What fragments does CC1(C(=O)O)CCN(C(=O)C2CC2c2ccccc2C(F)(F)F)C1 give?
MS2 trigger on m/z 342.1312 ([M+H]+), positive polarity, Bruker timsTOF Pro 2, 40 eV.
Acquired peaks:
30-100% at m/z 193.046 [C11H7F2O+],84.082 [C5H10N+].
5-30% at m/z 144.058,165.052,195.042 [C11H6F3+],213.053 [C11H8F3O+],173.040,130.087 [C6H12NO2+],147.061 [C10H8F+],112.076 [C6H10NO+],185.058 [C10H8F3+],223.049,128.071 [C6H10NO2+],145.046,127.055,322.125 [C17H18F2NO3+].
0-5% at m/z 155.050,175.056,255.126,82.066 [C5H8N+].
